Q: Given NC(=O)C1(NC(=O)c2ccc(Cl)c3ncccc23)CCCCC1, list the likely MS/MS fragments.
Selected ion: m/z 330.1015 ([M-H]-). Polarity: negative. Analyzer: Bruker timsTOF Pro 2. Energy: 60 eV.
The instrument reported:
<peaks>
124.076; 5%
162.010; 100%
167.080; 32%
</peaks>
